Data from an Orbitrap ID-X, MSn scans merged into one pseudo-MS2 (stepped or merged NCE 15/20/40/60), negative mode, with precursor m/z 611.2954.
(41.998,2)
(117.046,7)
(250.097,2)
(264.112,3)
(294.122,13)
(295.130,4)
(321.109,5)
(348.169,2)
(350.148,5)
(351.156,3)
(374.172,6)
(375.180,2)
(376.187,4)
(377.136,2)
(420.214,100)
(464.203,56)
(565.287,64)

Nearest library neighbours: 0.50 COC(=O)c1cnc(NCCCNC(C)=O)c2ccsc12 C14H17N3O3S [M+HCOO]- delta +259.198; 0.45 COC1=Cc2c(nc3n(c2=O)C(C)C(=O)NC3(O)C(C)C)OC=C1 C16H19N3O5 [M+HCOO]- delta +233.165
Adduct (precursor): [M+HCOO]-
What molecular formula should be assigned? C28H38N8O5
Formula, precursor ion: C29H39N8O7-
Top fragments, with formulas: 565.287 C28H37N8O5-; 464.203 C23H26N7O4-; 117.046 C7H5N2-
Any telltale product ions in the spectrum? 41.998 = cyanate
Suggested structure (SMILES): CC1CN(C(=O)Nc2ccc(-c3nc(N4CCOCC4)c4cnn(CCCCCCC(=O)NO)c4n3)cc2)CCO1
Compound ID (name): HDACs/mTOR Inhibitor 1
